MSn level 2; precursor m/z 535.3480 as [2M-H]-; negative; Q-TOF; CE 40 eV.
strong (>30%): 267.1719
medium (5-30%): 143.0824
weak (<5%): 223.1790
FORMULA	C14H24N2O3
SMILES	O=C(O)CN1CCN(C(=O)CCC2CCCC2)CC1
NAME	2-[4-(3-cyclopentylpropanoyl)piperazin-1-yl]acetic acid
